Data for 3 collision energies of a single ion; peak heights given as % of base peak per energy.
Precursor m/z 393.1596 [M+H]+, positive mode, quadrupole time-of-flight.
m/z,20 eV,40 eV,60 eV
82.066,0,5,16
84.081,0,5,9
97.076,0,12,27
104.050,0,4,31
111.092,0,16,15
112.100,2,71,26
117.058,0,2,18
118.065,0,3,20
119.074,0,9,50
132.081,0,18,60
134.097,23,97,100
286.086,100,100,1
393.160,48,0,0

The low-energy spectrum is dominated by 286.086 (C11H16N3O4S+), the high-energy spectrum by 134.097 (C9H12N+).
FORMULA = C18H24N4O4S
SMILES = CN(CCN1CCN(S(=O)(=O)c2ccc(C(N)=O)o2)CC1)c1ccccc1
NAME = 5-[(4-{2-[methyl(phenyl)amino]ethyl}piperazin-1-yl)sulfonyl]furan-2-carboxamide
